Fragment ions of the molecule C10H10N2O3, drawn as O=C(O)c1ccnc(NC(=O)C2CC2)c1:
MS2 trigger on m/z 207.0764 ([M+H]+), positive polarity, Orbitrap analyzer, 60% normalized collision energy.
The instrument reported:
#m/z  abundance  annotation
140.0338  38
139.0498  100  C6H7N2O2+
96.0440  7  C5H6NO+
95.0600  8  C5H7N2+
93.0443  6  C5H5N2+
69.0331  60  C4H5O+
66.0335  19  C4H4N+
41.0384  23  C3H5+
